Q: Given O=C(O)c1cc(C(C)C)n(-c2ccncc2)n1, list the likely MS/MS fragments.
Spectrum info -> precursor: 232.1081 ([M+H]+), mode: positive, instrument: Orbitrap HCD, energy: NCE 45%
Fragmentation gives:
tall (> 30 %)	96.044,119.060 [C7H7N2+],232.108 [C12H14N3O2+]
medium (5–30 %)	144.056 [C8H6N3+],146.071 [C8H8N3+],164.045,172.087 [C10H10N3+],216.077 [C11H10N3O2+]
